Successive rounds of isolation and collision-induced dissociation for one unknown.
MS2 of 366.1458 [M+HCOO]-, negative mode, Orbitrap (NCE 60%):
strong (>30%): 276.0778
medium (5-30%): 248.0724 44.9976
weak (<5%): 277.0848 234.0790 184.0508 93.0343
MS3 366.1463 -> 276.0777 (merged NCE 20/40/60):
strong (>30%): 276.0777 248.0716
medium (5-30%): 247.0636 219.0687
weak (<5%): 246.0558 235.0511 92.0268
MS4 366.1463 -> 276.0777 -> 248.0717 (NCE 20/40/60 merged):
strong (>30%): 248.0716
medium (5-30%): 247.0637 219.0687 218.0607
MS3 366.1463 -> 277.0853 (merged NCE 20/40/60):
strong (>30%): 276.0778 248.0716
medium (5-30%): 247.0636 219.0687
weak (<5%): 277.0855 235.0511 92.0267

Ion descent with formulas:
C20H20N3O4- -(C4H10O2)-> C16H10N3O2- -(N2)-> C16H10NO2-
C20H20N3O4- -(C4H9O2)-> C16H11N3O2-
Which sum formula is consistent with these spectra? C19H19N3O2
Any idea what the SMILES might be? CC(C)Oc1ccc(C(=O)Nc2cccc(-c3ccn[nH]3)c2)cc1
